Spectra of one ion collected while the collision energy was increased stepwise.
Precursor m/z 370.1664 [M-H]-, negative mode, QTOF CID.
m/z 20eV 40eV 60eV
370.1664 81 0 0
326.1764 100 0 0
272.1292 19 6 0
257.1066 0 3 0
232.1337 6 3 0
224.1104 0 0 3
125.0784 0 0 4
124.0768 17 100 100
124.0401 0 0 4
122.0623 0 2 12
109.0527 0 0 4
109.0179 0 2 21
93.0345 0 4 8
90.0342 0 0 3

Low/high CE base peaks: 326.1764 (C20H24NO3-) / 124.0768 (C7H10NO-).
Fragments	326.1764 C20H24NO3-; 272.1292 C16H18NO3-; 124.0768 C7H10NO-; 122.0623 C7H8NO-
Formula	C21H25NO5
Smiles	Cc1ccc(C2OCCCC2C(=O)N(C)Cc2cc(C(=O)O)c(C)o2)cc1
